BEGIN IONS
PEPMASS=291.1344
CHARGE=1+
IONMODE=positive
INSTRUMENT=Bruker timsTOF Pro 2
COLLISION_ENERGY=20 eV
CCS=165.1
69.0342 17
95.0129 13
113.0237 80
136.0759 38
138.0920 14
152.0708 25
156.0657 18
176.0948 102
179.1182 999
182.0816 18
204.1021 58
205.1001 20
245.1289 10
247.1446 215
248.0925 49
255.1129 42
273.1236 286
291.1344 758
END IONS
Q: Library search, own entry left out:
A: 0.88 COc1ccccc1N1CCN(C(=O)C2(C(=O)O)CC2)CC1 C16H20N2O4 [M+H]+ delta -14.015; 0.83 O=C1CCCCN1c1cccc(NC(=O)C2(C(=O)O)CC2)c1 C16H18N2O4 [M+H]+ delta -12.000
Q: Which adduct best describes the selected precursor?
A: [M+H]+
Q: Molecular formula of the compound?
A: C15H18N2O4
Q: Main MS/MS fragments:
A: 273.1236 C15H17N2O3+; 255.1129 C15H15N2O2+; 248.0925 C13H14NO4+; 247.1446 C14H19N2O2+; 179.1182 C10H15N2O+; 176.0948 C10H12N2O+; 136.0759 C8H10NO+; 113.0237 C5H5O3+
Q: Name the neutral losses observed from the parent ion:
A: H2O (water) to 273.1236, H4O2 (two waters) to 255.1129, CO2 (carbon dioxide) to 247.1446
Q: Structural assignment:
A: O=C(O)C1(C(=O)N2CCN(c3cccc(O)c3)CC2)CC1
